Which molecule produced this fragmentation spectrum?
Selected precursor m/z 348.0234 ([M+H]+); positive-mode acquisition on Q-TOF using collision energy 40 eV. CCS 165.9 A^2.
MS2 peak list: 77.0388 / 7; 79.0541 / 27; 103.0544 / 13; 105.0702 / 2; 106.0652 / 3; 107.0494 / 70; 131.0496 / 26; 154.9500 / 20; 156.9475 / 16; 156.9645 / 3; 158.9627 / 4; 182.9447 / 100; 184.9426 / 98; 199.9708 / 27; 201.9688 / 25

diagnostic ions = 77.0388 = phenyl
formula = C16H14BrNO3
rdbe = 10
groups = carboxylic acid, amide, benzene ring, aryl bromide
smiles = N(C(=O)c1ccccc1Br)C(CC(=O)O)c1ccccc1
name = 3-[(2-bromophenyl)formamido]-3-phenylpropanoic acid
